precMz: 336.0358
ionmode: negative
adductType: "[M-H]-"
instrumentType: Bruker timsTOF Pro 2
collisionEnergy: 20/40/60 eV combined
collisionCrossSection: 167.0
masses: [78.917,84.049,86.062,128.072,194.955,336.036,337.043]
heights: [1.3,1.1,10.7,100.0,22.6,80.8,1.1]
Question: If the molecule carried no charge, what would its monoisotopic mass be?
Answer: 337.0426
Question: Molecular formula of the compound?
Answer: C14H16BrN3O2
Question: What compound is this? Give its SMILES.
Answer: N#Cc1cc(Br)ccc1NCCC(=O)N1CCOCC1
